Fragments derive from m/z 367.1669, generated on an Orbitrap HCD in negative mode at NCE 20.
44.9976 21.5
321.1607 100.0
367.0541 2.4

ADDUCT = [M+HCOO]-
FORMULA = C20H22N2O2
PRECURSOR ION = C21H23N2O4-
SMILES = Cc1cc(C)cc(C(=O)Nc2cccc(N3CCCCC3=O)c2)c1
